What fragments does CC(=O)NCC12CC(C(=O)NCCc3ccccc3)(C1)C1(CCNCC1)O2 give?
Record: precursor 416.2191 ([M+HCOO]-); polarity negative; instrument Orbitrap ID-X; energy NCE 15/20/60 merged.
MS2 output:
44.9977 = 100%; 58.0294 = 7% <C2H4NO->; 248.1405 = 5% <C13H18N3O2->; 370.2133 = 20% <C21H28N3O3->; 416.2184 = 10%
